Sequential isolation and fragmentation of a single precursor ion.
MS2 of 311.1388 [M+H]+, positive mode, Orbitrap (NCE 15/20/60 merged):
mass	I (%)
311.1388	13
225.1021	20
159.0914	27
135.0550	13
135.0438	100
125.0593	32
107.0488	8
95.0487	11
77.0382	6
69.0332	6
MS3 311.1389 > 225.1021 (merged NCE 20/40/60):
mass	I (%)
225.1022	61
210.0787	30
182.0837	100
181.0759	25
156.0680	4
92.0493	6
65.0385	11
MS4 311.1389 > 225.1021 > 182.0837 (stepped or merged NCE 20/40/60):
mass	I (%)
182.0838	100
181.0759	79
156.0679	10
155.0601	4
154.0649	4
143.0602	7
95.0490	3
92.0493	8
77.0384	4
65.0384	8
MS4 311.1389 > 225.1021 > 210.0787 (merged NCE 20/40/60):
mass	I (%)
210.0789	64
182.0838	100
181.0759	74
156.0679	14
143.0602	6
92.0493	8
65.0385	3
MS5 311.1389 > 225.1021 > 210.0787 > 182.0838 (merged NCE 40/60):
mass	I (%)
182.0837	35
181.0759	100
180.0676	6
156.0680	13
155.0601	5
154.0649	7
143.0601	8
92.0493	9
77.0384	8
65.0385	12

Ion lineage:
C18H19N2O3+ -(C4H6O2)-> C14H13N2O+ -(C2H3O)-> C12H10N2+
C18H19N2O3+ -(C4H6O2)-> C14H13N2O+ -(CH3)-> C13H10N2O+ -(CO)-> C12H10N2+
formula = C18H18N2O3
smiles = COc1cccc(C(=O)N2c3ccccc3NC(=O)CC2C)c1
